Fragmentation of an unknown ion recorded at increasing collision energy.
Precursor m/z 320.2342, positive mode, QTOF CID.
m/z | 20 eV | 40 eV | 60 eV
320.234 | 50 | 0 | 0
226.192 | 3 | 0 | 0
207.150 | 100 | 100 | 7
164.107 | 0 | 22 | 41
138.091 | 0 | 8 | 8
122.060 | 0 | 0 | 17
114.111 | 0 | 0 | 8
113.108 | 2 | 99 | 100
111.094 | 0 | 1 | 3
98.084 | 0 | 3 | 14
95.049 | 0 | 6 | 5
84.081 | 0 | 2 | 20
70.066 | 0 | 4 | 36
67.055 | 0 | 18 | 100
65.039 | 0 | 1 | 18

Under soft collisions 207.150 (C12H19N2O+) leads; under hard collisions 67.055 (C5H7+) leads.
Q: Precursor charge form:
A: [M+H]+
Q: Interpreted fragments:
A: 207.150 C12H19N2O+; 164.107 C10H14NO+; 122.060 C7H8NO+; 113.108 C6H13N2+; 98.084 C5H10N2+; 84.081 C5H10N+; 70.066 C4H8N+; 67.055 C5H7+
Q: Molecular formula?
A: C18H29N3O2
Q: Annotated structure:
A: CC(C(=O)N1CCCCC1)N1CCN(C(=O)C2CC=CC2)CC1
